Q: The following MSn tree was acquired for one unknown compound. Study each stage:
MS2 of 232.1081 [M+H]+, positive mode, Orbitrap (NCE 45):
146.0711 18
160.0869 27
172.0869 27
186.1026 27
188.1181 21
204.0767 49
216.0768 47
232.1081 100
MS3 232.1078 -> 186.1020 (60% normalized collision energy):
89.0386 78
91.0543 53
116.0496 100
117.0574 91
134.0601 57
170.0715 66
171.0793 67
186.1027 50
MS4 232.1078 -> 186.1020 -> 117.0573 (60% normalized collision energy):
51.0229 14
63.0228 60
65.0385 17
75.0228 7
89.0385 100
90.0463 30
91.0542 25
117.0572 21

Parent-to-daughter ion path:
C12H14N3O2+ -(CH2O2)-> C11H12N3+
Formula: C12H13N3O2
Smiles: Cc1nn(C)c2nc(C3CC3)cc(C(=O)O)c12
